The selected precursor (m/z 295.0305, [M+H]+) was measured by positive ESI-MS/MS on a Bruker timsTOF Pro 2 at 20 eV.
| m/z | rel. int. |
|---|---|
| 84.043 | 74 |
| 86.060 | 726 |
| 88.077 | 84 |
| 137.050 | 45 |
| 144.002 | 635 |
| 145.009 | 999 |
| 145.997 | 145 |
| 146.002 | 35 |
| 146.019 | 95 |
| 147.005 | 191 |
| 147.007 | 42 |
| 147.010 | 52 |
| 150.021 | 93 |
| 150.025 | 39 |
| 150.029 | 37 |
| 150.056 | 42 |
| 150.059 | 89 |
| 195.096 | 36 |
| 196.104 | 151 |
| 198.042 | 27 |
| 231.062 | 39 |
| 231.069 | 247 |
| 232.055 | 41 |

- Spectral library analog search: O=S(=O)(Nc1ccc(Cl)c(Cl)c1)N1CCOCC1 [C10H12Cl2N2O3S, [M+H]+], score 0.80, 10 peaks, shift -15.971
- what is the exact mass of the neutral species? 294.0241
- What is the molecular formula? C10H12ClFN2O3S
- MS2 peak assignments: 144.002 C6H4ClFN+; 88.077 C4H10NO+; 86.060 C4H8NO+
- Structure, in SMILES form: O=S(=O)(Nc1ccc(F)c(Cl)c1)N1CCOCC1
